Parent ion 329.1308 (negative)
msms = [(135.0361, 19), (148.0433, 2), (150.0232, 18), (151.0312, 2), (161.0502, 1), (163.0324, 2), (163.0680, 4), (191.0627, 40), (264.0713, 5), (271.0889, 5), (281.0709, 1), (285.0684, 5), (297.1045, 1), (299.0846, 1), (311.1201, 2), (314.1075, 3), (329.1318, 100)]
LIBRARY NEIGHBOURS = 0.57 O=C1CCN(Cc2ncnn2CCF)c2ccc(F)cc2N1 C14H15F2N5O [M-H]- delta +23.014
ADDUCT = [M-H]-
NEUTRAL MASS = 330.1380
CANDIDATE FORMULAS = C18H19FN2O3 (+0.3 ppm), C16H16F2N6 (-7.2 ppm), C26H18 (-8.4 ppm), C15H29Cl2FS (+9.0 ppm); 60 CHNOPSFCl formulas within 10 ppm
FORMULA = C18H19FN2O3
SMILES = COc1cccc(C(=O)Nc2ccc(F)cc2NC2CC2)c1OC
INSTRUMENT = Bruker timsTOF Pro 2
COLLISION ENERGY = 20/40/60 eV combined
CCS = 180.8
